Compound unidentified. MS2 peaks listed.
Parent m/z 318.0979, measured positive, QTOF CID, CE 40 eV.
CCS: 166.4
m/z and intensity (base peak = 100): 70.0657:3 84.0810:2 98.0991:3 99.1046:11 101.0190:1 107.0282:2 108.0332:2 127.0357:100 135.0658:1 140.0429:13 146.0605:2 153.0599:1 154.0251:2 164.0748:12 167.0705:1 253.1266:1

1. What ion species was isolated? [M+H]+
2. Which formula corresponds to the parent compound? C14H17F2NO3S
3. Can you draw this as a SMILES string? CC1(C)CN(C(=O)Cc2cc(F)ccc2F)CCS1(=O)=O
